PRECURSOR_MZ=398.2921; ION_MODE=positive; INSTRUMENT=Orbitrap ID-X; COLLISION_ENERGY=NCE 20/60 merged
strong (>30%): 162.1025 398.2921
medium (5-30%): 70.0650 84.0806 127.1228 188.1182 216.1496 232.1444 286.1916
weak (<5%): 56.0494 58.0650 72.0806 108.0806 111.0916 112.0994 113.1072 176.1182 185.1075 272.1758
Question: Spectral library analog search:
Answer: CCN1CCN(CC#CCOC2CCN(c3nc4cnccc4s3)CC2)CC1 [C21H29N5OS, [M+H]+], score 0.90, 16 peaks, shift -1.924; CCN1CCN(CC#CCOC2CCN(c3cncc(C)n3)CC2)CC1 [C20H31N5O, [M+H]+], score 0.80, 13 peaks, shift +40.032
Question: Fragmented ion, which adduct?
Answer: [M+H]+
Question: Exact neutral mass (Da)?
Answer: 397.2842
Question: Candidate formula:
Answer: C23H35N5O
Question: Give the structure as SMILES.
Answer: c1(N2CCC(OCC#CCN3CCN(CC)CC3)CC2)ncnc2c1CCCC2
